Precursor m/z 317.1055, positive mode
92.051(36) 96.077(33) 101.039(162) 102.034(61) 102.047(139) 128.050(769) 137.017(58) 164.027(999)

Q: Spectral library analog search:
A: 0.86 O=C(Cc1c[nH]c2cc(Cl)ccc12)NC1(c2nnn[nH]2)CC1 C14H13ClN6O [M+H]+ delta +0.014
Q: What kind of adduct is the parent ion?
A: [M+H-NH3]+
Q: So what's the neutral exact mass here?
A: 333.1244
Q: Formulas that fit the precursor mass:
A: C14H23NO6S (+0.5 ppm), C17H20ClN3O2 (+1.1 ppm), C13H21FN3O4P (-1.8 ppm); 58 CHNOPSFCl formulas within 10 ppm
Q: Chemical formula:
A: C17H20ClN3O2
Q: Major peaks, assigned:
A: 164.027 C9H7ClN+, 128.050 C9H6N+, 101.039 C8H5+
Q: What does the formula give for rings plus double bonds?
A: 9
Q: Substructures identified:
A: amide; benzene ring; indole; aryl chloride
Q: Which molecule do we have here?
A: 1-[2-(6-chloro-1H-indol-1-yl)acetamido]cyclohexane-1-carboxamide
Q: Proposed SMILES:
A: C(=O)(Cn1ccc2ccc(Cl)cc21)NC1(C(N)=O)CCCCC1
Q: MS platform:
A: Bruker timsTOF Pro 2
Q: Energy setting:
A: 60 eV
Q: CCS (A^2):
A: 172.5
